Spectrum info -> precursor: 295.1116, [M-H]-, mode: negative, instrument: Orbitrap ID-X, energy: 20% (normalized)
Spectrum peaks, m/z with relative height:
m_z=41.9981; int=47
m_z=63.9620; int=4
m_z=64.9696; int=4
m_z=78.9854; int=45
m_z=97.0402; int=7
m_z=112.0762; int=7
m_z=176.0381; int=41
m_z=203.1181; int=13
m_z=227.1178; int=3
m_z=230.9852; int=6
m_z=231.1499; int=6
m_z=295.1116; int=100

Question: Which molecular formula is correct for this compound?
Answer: C14H20N2O3S
Question: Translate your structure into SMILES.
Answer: Cc1cccc(CNC2(C(N)=O)CCS(=O)(=O)CC2)c1
